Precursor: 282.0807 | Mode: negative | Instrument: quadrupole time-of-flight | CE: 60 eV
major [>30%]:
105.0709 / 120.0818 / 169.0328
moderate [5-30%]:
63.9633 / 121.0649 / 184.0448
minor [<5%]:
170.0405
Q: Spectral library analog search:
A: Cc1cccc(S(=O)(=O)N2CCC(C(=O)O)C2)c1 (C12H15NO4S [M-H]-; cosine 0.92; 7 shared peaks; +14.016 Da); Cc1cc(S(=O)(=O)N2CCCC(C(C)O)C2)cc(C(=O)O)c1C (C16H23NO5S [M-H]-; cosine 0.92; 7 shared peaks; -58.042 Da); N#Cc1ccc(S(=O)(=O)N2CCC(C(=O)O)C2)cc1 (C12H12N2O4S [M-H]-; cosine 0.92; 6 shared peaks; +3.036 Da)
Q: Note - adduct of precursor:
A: [M-H]-
Q: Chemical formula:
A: C13H17NO4S
Q: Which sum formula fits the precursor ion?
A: C13H16NO4S-
Q: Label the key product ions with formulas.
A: 184.0448 C8H10NO2S-; 170.0405 C8H10O2S-; 169.0328 C8H9O2S-; 105.0709 C8H9-; 63.9633 O2S-
Q: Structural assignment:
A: Cc1ccc(S(=O)(=O)N2CCC(C(=O)O)C2)cc1C
